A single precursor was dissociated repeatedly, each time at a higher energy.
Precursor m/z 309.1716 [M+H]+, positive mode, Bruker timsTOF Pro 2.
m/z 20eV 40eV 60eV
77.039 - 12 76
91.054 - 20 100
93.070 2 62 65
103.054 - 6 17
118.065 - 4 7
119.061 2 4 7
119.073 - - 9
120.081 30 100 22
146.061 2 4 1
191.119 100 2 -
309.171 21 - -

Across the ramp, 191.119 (C11H15N2O+) is the base peak at the low end and 91.054 (C7H7+) at the high end.
{"fragments": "191.119 C11H15N2O+, 120.081 C8H10N+, 103.054 C8H7+, 93.070 C7H9+, 91.054 C7H7+, 77.039 C6H5+", "formula": "C18H20N4O", "smiles": "CCNC(=O)NCc1ccc(Cn2cnc3ccccc32)cc1"}
